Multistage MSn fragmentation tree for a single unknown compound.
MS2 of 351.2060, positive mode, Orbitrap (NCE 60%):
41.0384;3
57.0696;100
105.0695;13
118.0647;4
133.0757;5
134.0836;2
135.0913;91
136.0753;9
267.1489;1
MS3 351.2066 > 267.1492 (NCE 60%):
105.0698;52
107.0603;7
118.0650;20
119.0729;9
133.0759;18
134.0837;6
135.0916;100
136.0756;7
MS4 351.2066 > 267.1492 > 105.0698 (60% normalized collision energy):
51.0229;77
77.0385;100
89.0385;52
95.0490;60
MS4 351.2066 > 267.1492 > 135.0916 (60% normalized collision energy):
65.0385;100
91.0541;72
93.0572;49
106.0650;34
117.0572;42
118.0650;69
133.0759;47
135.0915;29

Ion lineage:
C22H27N2O2+ -(C5H8O)-> C17H19N2O+ -(C9H10N2O)-> C8H9+
C22H27N2O2+ -(C5H8O)-> C17H19N2O+ -(C9H8O)-> C8H11N2+
adduct	[M+H]+
formula	C22H26N2O2
smiles	Cc1cccc(CC(=O)Nc2ccc3c(c2)N(C(=O)C(C)(C)C)CC3)c1
